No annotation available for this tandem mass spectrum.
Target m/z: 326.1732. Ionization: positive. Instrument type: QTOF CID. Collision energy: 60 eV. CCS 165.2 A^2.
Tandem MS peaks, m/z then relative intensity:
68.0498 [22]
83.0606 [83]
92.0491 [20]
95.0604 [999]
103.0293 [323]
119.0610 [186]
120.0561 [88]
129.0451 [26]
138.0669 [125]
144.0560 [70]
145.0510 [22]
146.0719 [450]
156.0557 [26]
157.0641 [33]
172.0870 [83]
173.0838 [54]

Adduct [M+H]+ -> M = 326.1732 - 1.0073 = 325.1659 Da
Searched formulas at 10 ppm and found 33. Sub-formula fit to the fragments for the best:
C13H20FN7O2 -1.0 ppm, 99%
C16H19N7O +2.5 ppm, 99%
C14H24N5O2P -2.6 ppm, 98%
C13H23N7OS -7.9 ppm, 98%
Equal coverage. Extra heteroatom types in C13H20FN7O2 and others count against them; C16H19N7O stands (+2.5 ppm, RDBE 11).
My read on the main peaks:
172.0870 C10H10N3+, loss of C6H10N4O
146.0719 C8H8N3+, loss of C8H12N4O
144.0560 C8H6N3+, loss of C8H14N4O
138.0669 C6H8N3O+, loss of C10H12N4
120.0561 C6H6N3+, loss of C10H14N4O
119.0610 C7H7N2+, loss of C9H13N5O
103.0293 C6H3N2+, loss of C10H17N5O
95.0604 C5H7N2+, loss of C11H13N5O
83.0606 C4H7N2+, loss of C12H13N5O
Annotated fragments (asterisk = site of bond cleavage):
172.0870 *CCN(CC*)c1ccc(C#N)cn1
138.0669 *C(=O)NCc1ccnn1C
120.0561 *N(*)c1ccc(C#N)cn1
103.0293 *c1ccc(C#N)cn1
Compound: c1cc(C#N)cnc1N1CCN(C(=O)NCc2ccnn2C)CC1; Formula: C16H19N7O
